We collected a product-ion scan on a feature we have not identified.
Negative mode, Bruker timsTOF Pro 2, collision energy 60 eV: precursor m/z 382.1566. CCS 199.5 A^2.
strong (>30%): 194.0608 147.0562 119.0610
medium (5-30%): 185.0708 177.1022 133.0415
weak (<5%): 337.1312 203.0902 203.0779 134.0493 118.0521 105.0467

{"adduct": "[M-H]-", "formula": "C24H21N3O2", "name": "2'-cyano-N-(3-methyl-4-propanamidophenyl)-[1,1'-biphenyl]-2-carboxamide", "smiles": "CCC(=O)Nc1ccc(NC(=O)c2ccccc2-c2ccccc2C#N)cc1C"}
